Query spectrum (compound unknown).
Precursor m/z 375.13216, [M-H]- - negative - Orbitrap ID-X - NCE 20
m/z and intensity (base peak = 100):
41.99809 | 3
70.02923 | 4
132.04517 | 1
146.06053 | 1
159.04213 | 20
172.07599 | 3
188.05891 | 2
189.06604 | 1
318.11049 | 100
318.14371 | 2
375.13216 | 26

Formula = C20H19F3N2O2
Smiles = CNC(=O)C(NC(=O)C1CC1c1ccc(C(F)(F)F)cc1)c1ccccc1
